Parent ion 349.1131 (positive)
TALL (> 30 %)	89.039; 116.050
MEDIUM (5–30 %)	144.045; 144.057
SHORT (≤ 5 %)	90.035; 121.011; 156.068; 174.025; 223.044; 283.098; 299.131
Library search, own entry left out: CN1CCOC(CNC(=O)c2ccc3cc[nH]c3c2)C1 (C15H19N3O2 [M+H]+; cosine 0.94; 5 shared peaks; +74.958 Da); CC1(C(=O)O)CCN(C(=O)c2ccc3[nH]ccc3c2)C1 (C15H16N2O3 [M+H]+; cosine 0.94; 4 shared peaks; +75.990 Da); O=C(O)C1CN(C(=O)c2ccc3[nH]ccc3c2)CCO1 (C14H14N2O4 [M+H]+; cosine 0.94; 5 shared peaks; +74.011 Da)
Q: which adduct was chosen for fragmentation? [M+H]+
Monoisotopic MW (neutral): 348.1045
Identify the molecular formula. C19H16N4OS
2D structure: c1ccc(Sc2nccn2C)c(NC(=O)c2cccc(CC#N)c2)c1
Library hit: 3-(cyanomethyl)-N-{2-[(1-methyl-1H-imidazol-2-yl)sulfanyl]phenyl}benzamide
Instrument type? Bruker timsTOF Pro 2
Energy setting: 60 eV
